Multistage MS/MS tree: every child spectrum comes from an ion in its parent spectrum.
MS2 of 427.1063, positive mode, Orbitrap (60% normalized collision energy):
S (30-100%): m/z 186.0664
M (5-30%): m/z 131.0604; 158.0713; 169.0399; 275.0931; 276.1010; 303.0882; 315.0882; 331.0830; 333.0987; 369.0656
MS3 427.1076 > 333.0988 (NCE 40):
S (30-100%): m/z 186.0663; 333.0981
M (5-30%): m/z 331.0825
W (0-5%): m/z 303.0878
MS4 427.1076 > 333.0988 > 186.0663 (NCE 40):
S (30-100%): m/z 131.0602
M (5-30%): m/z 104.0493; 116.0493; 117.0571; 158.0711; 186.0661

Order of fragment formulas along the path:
C20H19N4O5S+ -(C2H6O2S)-> C18H13N4O3+
Name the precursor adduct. [M+H]+. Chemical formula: C20H18N4O5S. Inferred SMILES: COc1cccc(-c2nc3c(c(S(C)(=O)=O)nn3-c3ccccc3)c(=O)[nH]2)c1OC.
